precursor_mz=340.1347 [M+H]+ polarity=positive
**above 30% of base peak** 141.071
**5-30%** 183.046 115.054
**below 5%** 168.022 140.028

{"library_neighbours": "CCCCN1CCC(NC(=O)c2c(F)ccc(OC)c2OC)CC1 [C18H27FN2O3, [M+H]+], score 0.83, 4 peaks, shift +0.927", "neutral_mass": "339.1271", "formula": "C20H18FNO3", "precursor_ion": "C20H19FNO3+", "smiles": "O=C(NCc1ccc2ccccc2c1)c1c(F)ccc(OC)c1OC", "name": "6-fluoro-2,3-dimethoxy-N-[(naphthalen-2-yl)methyl]benzamide", "instrument": "Bruker timsTOF Pro 2", "collision_energy": "40 eV", "ccs": "180.4"}
